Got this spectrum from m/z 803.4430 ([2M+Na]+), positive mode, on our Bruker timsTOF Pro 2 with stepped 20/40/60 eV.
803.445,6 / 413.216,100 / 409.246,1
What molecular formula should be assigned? C20H30N4O4.
